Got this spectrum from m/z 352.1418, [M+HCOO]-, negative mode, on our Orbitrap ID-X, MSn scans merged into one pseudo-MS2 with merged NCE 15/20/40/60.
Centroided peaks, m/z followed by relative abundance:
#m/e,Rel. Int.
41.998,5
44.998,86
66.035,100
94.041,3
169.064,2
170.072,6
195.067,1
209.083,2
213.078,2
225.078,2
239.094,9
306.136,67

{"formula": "C17H17N5O", "smiles": "O=C(NCCn1cccc1)c1cccc(Nc2ncccn2)c1"}
